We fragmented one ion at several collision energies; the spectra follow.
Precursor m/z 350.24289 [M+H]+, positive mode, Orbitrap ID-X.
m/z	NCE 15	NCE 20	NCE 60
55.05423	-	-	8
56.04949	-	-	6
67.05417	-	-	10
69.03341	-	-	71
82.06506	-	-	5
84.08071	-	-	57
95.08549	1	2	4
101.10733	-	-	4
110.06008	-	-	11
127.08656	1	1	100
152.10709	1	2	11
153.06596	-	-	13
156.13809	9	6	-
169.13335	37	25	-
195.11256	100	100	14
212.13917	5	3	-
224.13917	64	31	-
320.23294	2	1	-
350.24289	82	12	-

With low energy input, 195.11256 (C10H15N2O2+) is the prominent product ion; with high energy input, 127.08656 (C6H11N2O+) is.
- Peak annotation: 224.13917 C11H18N3O2+; 195.11256 C10H15N2O2+; 169.13335 C9H17N2O+; 153.06596 C7H9N2O2+; 152.10709 C9H14NO+; 127.08656 C6H11N2O+; 110.06008 C6H8NO+; 84.08071 C5H10N+
- What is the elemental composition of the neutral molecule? C19H31N3O3
- Best-matching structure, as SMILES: C1(C(=O)N2CCC(NC(=O)NCC(C)(C)C3=CCOCC3)CC2)CC1
